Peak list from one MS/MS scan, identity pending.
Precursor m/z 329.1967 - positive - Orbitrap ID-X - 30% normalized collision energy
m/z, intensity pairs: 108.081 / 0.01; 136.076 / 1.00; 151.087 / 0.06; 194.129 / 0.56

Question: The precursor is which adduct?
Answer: [M+H]+
Question: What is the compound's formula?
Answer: C18H24N4O2
Question: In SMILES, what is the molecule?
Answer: CC(C)c1[nH]ccc1C(=O)N1CCN(c2cc(OC)ccn2)CC1
